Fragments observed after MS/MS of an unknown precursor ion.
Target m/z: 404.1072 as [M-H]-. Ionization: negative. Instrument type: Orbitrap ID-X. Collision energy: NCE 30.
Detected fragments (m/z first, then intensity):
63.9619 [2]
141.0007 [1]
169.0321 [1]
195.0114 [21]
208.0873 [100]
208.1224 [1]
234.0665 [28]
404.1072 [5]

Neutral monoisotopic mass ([M-H]-): 404.1072 + 1.0073 = 405.1145 Da
Mass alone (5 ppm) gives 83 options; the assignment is C22H19N3O3S, error -0.6 ppm, RDBE 15.
Interpretation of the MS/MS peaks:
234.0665 C14H8N3O-, loss of C8H10O2S
208.0873 C13H10N3-, loss of C9H8O3S
195.0114 C9H7O3S-, loss of C13H11N3
The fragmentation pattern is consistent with CCS(=O)(=O)c1ccccc1C(=O)Nc1ccccc1-c1nc2ccccc2[nH]1, formula C22H19N3O3S.
